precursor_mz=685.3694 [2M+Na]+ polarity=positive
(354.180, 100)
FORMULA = C18H25N3O3
INSTRUMENT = Bruker timsTOF Pro 2
COLLISION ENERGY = 60 eV
CCS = 256.4
